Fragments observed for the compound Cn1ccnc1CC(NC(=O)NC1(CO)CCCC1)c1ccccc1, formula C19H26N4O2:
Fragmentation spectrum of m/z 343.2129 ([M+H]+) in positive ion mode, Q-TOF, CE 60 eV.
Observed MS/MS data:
≤ 5 %: 83.0608 [C4H7N2+],91.0548 [C7H7+],96.0684 [C5H8N2+],103.0547 [C8H7+] | 5–30 %: 97.0764 [C5H9N2+],106.0656 [C7H8N+],115.0547,144.0812,169.0765 [C11H9N2+],170.0837 [C11H10N2+],183.0922 [C12H11N2+] | > 30 %: 185.1079 [C12H13N2+]
CCS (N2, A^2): 184.0
